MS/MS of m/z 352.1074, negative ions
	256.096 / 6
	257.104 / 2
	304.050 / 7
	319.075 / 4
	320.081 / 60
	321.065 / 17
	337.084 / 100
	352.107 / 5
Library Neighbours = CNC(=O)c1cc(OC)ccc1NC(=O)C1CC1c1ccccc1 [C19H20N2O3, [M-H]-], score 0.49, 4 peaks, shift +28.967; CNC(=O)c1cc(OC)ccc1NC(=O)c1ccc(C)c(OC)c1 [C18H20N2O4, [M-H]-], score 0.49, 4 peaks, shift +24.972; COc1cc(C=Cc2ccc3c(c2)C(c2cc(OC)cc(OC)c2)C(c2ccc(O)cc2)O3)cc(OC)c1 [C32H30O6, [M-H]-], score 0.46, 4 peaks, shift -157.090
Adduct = [M-H]-
Formula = C14H19N5O4S
Precursor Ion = C14H18N5O4S-
Fragments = 337.084 C13H15N5O4S-, 321.065 C13H13N4O4S-, 320.081 C13H14N5O3S-, 319.075 C13H13N5O3S-, 304.050 C12H10N5O3S-, 256.096 C13H12N4O2-
Name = Gefapixant
Smiles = COc1cc(C(C)C)c(Oc2cnc(N)nc2N)cc1S(N)(=O)=O
Instrument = Orbitrap ID-X
Collision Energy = 30% (normalized)
